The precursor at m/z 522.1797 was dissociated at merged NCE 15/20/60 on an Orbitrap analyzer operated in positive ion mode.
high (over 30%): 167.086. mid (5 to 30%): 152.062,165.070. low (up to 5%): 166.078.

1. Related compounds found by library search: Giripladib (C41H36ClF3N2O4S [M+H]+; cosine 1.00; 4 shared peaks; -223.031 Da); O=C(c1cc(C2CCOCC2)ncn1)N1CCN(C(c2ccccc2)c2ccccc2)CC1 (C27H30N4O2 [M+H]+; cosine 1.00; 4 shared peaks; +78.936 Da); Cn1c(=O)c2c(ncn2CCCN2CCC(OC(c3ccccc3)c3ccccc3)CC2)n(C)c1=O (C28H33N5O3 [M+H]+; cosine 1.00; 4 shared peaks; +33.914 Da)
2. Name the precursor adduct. [M+H]+
3. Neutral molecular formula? C28H28ClN3O5
4. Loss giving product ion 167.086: C15H18ClN3O5
5. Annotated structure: O=C(COCC(=O)N1CCN(C(c2ccccc2)c2ccccc2)CC1)Nc1ccc(Cl)cc1C(=O)O
